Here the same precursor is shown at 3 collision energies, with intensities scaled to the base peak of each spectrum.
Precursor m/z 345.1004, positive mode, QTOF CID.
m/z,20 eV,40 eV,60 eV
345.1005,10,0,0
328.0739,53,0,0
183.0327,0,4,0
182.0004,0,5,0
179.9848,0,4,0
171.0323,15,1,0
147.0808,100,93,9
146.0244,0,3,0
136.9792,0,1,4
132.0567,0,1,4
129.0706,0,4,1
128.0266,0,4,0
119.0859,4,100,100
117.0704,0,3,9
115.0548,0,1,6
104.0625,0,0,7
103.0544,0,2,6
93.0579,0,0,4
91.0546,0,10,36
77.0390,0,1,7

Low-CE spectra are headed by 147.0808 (C10H11O+); high-CE spectra are headed by 119.0859 (C9H11+).
Question: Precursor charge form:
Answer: [M+H]+
Question: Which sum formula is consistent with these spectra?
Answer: C18H17ClN2O3
Question: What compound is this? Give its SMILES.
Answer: Cc1cc2c(cc1C)OCC2C(=O)Nc1cc(C(N)=O)ccc1Cl
